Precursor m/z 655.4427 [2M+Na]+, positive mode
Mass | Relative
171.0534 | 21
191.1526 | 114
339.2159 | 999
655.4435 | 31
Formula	C18H28N4O
Groups	tertiary amine, urea, pyridine, piperidine, pyrrolidine
Smiles	Cc1ccc(NC(=O)N2CCC(CN3CCCCC3)C2)c(C)n1
Name	N-(2,6-dimethylpyridin-3-yl)-3-[(piperidin-1-yl)methyl]pyrrolidine-1-carboxamide
Instrument	Bruker timsTOF Pro 2
Collision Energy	20/40/60 eV combined
Ccs	267.9
